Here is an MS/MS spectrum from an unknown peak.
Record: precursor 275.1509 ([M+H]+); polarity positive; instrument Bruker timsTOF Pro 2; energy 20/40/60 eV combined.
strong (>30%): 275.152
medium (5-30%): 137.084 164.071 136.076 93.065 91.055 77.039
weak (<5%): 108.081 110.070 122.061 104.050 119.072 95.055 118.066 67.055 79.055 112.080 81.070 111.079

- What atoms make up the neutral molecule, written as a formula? C14H18N4O2
- Give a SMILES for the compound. n1cc(N(C)C(=O)c2cc(O)nc(C(C)C)c2)cn1C
